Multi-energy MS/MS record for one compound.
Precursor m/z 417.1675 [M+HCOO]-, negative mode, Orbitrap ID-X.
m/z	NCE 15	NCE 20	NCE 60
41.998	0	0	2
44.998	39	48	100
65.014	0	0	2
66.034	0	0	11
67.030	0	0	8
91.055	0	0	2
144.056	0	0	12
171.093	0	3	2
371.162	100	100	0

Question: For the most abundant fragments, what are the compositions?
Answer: 371.162 C21H19N6O-, 144.056 C8H6N3-, 66.034 C4H4N-
Question: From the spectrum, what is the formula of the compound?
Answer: C21H20N6O
Question: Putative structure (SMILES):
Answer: Cc1c(C(=O)NCc2ccc(-n3ccnc3)nc2)cnn1Cc1ccccc1
